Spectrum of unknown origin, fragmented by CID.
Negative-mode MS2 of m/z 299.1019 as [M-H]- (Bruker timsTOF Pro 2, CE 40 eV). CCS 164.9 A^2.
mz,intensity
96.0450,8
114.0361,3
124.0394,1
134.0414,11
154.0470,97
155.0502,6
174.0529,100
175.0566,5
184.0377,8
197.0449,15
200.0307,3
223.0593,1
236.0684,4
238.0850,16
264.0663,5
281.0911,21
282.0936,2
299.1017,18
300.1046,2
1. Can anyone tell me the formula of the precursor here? C14H14F3N2O2-
2. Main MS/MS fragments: 281.0911 C14H12F3N2O-, 264.0663 C14H9F3NO-, 238.0850 C13H11F3N-, 184.0377 C9H5F3N-, 174.0529 C8H7F3N-, 154.0470 C8H6F2N-, 134.0414 C8H5FN-, 96.0450 C5H6NO-
3. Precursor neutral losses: H2O (water) to 281.0911
4. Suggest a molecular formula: C14H15F3N2O2
5. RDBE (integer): 7
6. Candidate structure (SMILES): Cc1c(NC(=O)C2CCCC(=O)N2)cccc1C(F)(F)F
7. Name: (2R)-N-[2-methyl-3-(trifluoromethyl)phenyl]-6-oxopiperidine-2-carboxamide
